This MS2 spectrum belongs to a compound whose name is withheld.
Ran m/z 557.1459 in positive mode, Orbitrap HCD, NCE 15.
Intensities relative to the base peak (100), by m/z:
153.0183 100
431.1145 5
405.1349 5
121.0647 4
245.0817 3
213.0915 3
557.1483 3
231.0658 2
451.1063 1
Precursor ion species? [M+H]+
Deduce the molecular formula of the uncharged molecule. C31H24O10
Biosynthetic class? Shikimates and Phenylpropanoids / Flavonoids
Exam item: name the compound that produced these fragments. Sikokianin C
Best-matching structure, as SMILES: COc1ccc(C2Oc3cc(O)cc(O)c3C(=O)C2C2C(=O)c3c(O)cc(O)cc3OC2c2ccc(O)cc2)cc1
